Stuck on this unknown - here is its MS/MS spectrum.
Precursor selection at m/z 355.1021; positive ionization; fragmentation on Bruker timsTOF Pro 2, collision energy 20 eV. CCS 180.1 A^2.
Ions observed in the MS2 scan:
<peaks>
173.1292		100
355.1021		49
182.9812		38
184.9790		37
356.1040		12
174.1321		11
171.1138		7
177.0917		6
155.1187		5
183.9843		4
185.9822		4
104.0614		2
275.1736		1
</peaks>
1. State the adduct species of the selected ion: [M+H]+
2. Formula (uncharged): C16H23BrN2O2
3. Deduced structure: C(C)(c1ccc(Br)cc1)N1CCN(CCCC(=O)O)CC1
